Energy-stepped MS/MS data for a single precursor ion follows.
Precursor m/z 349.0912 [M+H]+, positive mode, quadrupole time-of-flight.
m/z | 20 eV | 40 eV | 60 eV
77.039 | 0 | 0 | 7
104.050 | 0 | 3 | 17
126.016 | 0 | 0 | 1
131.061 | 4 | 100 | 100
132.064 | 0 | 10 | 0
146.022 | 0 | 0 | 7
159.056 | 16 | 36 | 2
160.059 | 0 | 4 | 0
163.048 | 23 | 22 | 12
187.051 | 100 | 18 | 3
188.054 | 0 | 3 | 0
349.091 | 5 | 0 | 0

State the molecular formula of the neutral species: C16H11F3N4O2. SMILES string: O=C(Cn1c(=O)cnc2ccccc21)Nc1cc(C(F)(F)F)ccn1.
